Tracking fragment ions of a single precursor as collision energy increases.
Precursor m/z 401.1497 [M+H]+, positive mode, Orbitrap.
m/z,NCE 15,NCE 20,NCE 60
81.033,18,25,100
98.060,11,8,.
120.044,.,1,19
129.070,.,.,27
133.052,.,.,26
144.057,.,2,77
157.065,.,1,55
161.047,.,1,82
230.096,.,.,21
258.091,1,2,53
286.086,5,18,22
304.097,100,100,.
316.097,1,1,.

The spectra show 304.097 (C19H14NO3+) as the strongest signal at low energy, with 81.033 (C5H5O+) taking its place at high energy.
{"fragments": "304.097 C19H14NO3+, 286.086 C19H12NO2+, 258.091 C18H12NO+, 230.096 C17H12N+, 161.047 C9H7NO2+, 157.065 C11H9O+, 144.057 C10H8O+, 133.052 C8H7NO+", "formula": "C24H20N2O4", "smiles": "O=C(COc1ccc2ccccc2c1)Nc1ccccc1C(=O)NCc1ccco1"}
